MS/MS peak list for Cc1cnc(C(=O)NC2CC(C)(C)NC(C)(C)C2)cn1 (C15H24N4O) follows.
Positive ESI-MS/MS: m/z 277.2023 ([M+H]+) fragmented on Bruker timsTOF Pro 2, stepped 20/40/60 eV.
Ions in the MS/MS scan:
277.2033 100
204.1141 92
93.0452 38
123.1176 27
121.0403 15
186.1033 12
260.1768 12
81.0706 9
